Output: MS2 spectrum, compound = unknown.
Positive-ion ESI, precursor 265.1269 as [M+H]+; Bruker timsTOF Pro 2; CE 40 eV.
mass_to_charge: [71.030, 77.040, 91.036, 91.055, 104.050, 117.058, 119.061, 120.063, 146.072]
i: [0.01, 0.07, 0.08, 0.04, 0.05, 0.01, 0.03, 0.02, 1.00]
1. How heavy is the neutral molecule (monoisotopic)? 264.1187
2. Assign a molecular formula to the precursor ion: C13H15F2N4+
3. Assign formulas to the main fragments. 146.072 C8H8N3+; 91.036 C4H5F2+; 77.040 C6H5+
4. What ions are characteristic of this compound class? 77.040 = phenyl
5. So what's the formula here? C13H14F2N4
6. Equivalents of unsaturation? 8
7. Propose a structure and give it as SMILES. FC1(F)CC1CNCc1nncn1-c1ccccc1
8. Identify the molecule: [(2,2-difluorocyclopropyl)methyl][(4-phenyl-4H-1,2,4-triazol-3-yl)methyl]amine
